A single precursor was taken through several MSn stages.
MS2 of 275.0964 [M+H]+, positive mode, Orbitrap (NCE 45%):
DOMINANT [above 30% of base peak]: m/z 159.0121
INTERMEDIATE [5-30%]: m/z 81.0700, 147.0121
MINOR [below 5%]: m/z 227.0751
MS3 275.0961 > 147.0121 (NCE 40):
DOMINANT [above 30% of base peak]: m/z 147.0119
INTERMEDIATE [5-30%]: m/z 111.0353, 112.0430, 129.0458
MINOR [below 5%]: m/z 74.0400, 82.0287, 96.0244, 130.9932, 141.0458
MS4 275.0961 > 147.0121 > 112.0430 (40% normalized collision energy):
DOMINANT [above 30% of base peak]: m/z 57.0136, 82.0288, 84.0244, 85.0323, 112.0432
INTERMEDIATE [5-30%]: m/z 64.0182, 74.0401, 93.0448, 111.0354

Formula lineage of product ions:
C12H17ClFN2O2+ -(C7H12O2)-> C5H5ClFN2+ -(Cl)-> C5H5FN2+
1. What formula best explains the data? C12H16ClFN2O2
2. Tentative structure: OC1(CCNc2c(F)cncc2Cl)CCOCC1
